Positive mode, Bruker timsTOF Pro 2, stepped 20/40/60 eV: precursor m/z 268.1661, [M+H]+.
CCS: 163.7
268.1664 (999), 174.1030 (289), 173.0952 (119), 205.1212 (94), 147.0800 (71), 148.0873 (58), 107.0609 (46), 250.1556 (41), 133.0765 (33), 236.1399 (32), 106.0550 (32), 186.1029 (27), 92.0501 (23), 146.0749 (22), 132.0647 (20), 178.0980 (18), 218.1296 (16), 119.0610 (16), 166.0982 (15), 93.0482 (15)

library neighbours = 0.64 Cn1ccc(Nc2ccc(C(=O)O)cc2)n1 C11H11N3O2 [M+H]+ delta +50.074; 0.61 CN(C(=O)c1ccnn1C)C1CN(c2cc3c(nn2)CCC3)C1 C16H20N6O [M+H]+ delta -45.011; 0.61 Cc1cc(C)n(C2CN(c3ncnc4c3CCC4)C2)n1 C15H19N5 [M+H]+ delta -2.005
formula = C13H21N3O3
fragments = 174.1030 C10H12N3+; 148.0873 C8H10N3+; 107.0609 C6H7N2+
smiles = COCc1nc(C)cc(N2CC(OC)CC2CO)n1
name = [(2S,4S)-4-methoxy-1-[2-(methoxymethyl)-6-methylpyrimidin-4-yl]pyrrolidin-2-yl]methanol
